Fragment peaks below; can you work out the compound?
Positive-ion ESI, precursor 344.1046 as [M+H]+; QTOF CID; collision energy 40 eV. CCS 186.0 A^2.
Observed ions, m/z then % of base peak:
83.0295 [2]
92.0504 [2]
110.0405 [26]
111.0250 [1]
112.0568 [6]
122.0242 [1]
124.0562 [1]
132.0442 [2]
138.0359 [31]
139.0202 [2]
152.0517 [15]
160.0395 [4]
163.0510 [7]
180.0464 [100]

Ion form [M+H]+; neutral M computed as 344.1046 - 1.0073 = 343.0973.
The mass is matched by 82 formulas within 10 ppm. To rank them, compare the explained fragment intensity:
C10H14FN9O2S -0.6 ppm, 100%
C17H14FN3O4 +1.4 ppm, 100%
C14H15F2N3O5 -1.9 ppm, 100%
Coverage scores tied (C17H14FN3O4, C14H15F2N3O5); formula set to C17H14FN3O4 (+1.4 ppm, RDBE 12).
Assign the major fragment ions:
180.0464 C9H7FNO2+, loss of C8H8N2O2
152.0517 C8H7FNO+, loss of C9H8N2O3
138.0359 C7H5FNO+, loss of C10H10N2O3
112.0568 C6H7FN+, loss of C11H8N2O4
110.0405 C6H5FN+, loss of C11H10N2O4
Spectrum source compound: c1cc(F)c(NC(C)=O)cc1C(=O)Nc1ccc2c(c1)oc(=O)n2C, C17H14FN3O4.
